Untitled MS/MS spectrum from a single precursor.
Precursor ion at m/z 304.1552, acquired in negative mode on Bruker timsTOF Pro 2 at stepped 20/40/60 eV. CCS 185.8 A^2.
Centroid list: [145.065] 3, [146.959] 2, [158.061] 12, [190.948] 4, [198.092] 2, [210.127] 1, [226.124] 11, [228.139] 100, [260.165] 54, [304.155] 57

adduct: [M-H]-
formula: C17H23NO4
groups: carboxylic acid; amide; methoxy; benzene ring; piperidine
smiles: CCc1ccccc1C(=O)N1CCCC(COC)(C(=O)O)C1
